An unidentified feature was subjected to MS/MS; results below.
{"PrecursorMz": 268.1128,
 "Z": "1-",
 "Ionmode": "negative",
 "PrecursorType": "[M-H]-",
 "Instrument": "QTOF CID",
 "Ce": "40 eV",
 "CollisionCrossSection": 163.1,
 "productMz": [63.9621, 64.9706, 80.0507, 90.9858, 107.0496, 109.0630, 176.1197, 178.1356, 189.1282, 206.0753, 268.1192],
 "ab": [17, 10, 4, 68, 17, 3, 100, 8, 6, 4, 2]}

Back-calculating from [M-H]-, 268.1128 + 1.0073 yields a neutral mass of 269.1201 Da.
Exam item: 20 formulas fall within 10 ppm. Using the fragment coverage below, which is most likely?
C12H19N3O2S +1.0 ppm, 100%
C9H20FN3O3S -3.2 ppm, 93%
C10H24NO3PS -5.1 ppm, 92%
Fragment-based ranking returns C12H19N3O2S; error = +1.0 ppm, RDBE = 5.
Assigned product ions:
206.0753 C10H12N3S-, loss of C2H6O2
189.1282 C11H15N3-, loss of CH3O2S
178.1356 C10H16N3-, loss of C2H2O2S
176.1197 C10H14N3-, loss of C2H4O2S
90.9858 C2H3O2S-, loss of C10H15N3
64.9706 HO2S-, loss of C12H17N3
63.9621 O2S-, loss of C12H18N3
Formula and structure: C12H19N3O2S; O=S1(=O)CCc2nnc(CC3CCCC3)n2CC1
